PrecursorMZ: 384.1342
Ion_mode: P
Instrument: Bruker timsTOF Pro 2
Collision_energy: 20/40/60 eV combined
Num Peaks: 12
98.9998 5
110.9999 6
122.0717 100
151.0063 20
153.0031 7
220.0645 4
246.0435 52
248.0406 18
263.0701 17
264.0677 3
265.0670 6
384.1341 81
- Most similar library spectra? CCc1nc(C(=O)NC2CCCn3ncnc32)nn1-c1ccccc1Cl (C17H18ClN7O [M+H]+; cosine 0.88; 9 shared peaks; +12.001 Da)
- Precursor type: [M+H]+
- Formula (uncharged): C18H18ClN7O
- Translate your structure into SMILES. O=C(NC1CCCn2ncnc21)c1nc(C2CC2)n(-c2ccccc2Cl)n1
